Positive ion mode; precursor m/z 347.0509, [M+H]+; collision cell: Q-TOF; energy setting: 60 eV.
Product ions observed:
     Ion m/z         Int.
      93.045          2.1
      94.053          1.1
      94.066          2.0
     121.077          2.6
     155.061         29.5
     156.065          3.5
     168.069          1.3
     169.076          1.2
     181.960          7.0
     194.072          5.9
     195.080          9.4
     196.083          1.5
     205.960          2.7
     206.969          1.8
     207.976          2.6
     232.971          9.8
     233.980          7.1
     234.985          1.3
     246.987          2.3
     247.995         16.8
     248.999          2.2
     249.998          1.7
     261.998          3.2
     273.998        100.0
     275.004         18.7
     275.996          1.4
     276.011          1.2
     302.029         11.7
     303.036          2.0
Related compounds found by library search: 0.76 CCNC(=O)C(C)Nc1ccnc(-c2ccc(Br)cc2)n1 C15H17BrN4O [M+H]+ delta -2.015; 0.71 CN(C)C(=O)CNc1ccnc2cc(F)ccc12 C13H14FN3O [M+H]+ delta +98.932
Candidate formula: C15H15BrN4O
Calc. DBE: 10
Predicted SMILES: NC(=O)C1CCCN1c1ccnc(-c2ccc(Br)cc2)n1
Library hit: (2S)-1-[2-(4-bromophenyl)pyrimidin-4-yl]pyrrolidine-2-carboxamide
